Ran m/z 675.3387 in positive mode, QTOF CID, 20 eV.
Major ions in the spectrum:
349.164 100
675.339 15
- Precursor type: [2M+Na]+
- what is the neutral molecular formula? C18H22N4O2
- Double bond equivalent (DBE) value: 10
